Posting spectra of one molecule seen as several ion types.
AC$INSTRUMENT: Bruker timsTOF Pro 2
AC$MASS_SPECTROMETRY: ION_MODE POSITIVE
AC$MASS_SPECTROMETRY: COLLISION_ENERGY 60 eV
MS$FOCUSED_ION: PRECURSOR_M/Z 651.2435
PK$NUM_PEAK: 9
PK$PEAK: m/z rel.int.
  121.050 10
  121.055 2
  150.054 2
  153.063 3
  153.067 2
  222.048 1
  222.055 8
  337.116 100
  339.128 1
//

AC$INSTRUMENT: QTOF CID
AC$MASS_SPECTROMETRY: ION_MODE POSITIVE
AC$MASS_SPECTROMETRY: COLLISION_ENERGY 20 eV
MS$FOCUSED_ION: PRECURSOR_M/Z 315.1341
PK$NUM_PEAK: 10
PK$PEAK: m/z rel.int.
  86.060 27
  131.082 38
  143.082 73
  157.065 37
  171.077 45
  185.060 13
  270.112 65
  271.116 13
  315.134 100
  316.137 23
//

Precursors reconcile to 314.1271 from 651.2435 as [2M+Na]+, 314.1268 from 315.1341 as [M+H]+.
Assigned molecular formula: C17H18N2O4
Assigned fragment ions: from the [2M+Na]+ precursor, 337.116 C17H18N2NaO4+; 222.055 C14H8NO2+
Which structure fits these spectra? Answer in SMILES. c1cccc2ccc(OCC(=O)N3CCOC(C(N)=O)C3)cc12
Any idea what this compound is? 4-[2-(naphthalen-2-yloxy)acetyl]morpholine-2-carboxamide
